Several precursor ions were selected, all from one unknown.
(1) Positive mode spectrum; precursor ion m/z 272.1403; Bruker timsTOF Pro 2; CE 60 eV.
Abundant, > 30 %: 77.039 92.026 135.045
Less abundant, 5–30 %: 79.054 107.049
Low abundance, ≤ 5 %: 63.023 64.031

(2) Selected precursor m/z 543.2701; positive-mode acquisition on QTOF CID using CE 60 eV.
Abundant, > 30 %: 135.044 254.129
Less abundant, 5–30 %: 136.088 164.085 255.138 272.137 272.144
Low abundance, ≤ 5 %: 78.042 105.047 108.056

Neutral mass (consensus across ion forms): 271.1330 from 272.1403 as [M+H]+, 271.1314 from 543.2701 as [2M+H]+
FORMULA	C15H17N3O2
FRAGMENTS	from the [M+H]+ precursor, 135.045 C8H7O2+, 107.049 C7H7O+, 92.026 C4H2N3+, 79.054 C6H7+, 77.039 C6H5+
SMILES	n1[nH]c(NC(=O)c2ccc(OC)cc2)c(C)c1C1CC1
